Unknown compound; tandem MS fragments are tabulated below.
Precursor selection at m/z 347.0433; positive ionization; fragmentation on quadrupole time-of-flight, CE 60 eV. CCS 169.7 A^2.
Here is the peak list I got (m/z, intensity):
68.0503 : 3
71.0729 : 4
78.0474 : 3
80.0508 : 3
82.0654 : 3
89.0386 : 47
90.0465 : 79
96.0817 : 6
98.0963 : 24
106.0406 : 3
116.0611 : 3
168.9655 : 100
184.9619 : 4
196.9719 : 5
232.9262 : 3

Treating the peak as [M+H]+ leaves a neutral of 347.0433 - 1.0073 = 346.0360 Da.
Allowing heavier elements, C13H19BrN2O2S fits at +2.8 ppm (RDBE 5).
Sub-formulas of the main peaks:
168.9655 C7H6Br+, loss of C6H14N2O2S
98.0963 C6H12N+, loss of C7H8BrNO2S
96.0817 C6H10N+, loss of C7H10BrNO2S
90.0465 C7H6+, loss of C6H14BrN2O2S
89.0386 C7H5+, loss of C6H15BrN2O2S
The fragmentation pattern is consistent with Cc1ccc(S(=O)(=O)NCCC2CCNC2)c(Br)c1, formula C13H19BrN2O2S.
